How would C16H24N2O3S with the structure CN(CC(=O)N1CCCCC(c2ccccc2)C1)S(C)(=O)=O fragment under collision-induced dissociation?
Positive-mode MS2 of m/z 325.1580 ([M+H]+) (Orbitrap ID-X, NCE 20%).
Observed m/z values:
| Peak m/z | rel. int. | Ion |
| :-: | :-: | :-: |
| 44.0490 | 0.26 | C2H6N+ |
| 117.0690 | 0.02 | C9H9+ |
| 122.0262 | 0.41 | C3H8NO2S+ |
| 159.1162 | 0.04 | C12H15+ |
| 167.0478 | 0.04 | C4H11N2O3S+ |
| 176.1429 | 0.07 | C12H18N+ |
| 179.0479 | 0.04 | C5H11N2O3S+ |
| 204.1379 | 0.07 | C13H18NO+ |
| 247.1803 | 0.15 | C15H23N2O+ |
| 282.1161 | 0.40 | C14H20NO3S+ |
| 325.1585 | 1.00 | C16H25N2O3S+ |
